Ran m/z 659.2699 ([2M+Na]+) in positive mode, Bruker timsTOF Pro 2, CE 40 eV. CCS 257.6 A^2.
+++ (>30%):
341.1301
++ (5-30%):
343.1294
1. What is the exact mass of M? 318.1402
2. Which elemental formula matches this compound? C17H22N2O2S
3. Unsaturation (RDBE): 8
